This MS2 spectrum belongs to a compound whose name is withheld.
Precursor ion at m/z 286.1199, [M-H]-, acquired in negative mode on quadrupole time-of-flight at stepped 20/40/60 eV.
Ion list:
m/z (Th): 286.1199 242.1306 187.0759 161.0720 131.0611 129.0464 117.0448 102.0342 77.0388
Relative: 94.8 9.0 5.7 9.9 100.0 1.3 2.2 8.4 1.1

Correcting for [M-H]-, the parent compound comes out at 286.1199 + 1.0073 = 287.1272 Da.
Candidates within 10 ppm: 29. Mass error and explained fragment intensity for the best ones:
C15H17N3O3 +0.6 ppm, 100%
C9H18N7O2P +4.2 ppm, 100%
C8H14FN9O2 +6.0 ppm, 100%
Coverage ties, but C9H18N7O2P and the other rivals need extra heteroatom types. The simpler C15H17N3O3 is right (+0.6 ppm; RDBE 9).
Key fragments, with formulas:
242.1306 C14H16N3O-, loss of carbon dioxide (CO2)
161.0720 C9H9N2O-, loss of C6H7NO2
131.0611 C8H7N2-, loss of C7H9NO3
102.0342 C7H4N-, loss of C8H12N2O3
Portions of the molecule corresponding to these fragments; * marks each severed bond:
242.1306 *C(CC1CC1)NC(=O)c1nn(C)c2ccccc12
161.0720 *C(=O)c1nn(C)c2ccccc12
131.0611 *c1nn(C)c2ccccc12
In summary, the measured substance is c1(C(=O)NC(CC2CC2)C(=O)O)nn(C)c2ccccc12, of composition C15H17N3O3.
